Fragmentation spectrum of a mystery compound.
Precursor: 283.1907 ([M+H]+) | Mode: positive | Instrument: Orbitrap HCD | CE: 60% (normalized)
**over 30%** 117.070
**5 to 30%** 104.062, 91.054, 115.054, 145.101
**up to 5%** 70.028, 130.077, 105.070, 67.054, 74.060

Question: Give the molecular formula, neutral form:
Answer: C17H22N4
Question: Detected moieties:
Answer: secondary amine, benzene ring
Question: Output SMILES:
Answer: c1nc2n(n1)CC(NCc1ccc(C3CCC3)cc1)CC2
